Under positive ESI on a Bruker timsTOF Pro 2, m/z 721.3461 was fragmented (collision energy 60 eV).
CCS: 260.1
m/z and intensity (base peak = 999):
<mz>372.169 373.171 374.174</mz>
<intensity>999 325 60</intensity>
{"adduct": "[2M+Na]+", "formula": "C21H23N3O2", "fragments": "372.169 C21H23N3NaO2+"}
